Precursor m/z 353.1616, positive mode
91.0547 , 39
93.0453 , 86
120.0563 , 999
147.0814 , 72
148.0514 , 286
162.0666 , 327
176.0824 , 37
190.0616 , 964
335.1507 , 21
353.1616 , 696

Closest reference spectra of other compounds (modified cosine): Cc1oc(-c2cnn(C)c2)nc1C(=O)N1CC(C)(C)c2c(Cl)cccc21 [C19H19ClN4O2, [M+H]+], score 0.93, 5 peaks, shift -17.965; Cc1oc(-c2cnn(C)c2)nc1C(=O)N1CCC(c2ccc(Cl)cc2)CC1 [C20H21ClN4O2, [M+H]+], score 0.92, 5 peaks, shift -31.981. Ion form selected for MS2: [M+H]+. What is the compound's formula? C19H20N4O3. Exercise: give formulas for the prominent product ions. 190.0616 C9H8N3O2+; 162.0666 C8H8N3O+; 148.0514 C7H6N3O+; 147.0814 C10H11O+; 120.0563 C6H6N3+; 93.0453 C5H5N2+; 91.0547 C7H7+. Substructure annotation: amide, methoxy, benzene ring, pyrazole. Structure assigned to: 8-methoxy-2-[5-methyl-2-(1-methyl-1H-pyrazol-4-yl)-1,3-oxazole-4-carbonyl]-1,2,3,4-tetrahydroisoquinoline. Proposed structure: COc1cccc2c1CN(C(=O)c1nc(-c3cnn(C)c3)oc1C)CC2. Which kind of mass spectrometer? Bruker timsTOF Pro 2. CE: stepped 20/40/60 eV. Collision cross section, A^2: 187.2.
